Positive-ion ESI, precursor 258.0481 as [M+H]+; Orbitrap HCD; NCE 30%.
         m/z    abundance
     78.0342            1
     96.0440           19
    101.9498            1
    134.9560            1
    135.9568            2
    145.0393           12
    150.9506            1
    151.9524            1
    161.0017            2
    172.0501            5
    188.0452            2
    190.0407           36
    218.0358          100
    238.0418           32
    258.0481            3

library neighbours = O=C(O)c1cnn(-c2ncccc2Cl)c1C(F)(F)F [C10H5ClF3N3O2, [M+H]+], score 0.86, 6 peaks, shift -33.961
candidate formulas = C15H9ClFN (+0.3 ppm), C10H6F3N3O2 (-1.5 ppm), C12H10ClF2NO (-4.2 ppm); 13 CHNOPSFCl formulas within 5 ppm
formula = C10H6F3N3O2
precursor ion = C10H7F3N3O2+
groups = carboxylic acid; pyridine; pyrazole; trifluoromethyl
smiles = O=C(O)c1cnn(-c2ccccn2)c1C(F)(F)F
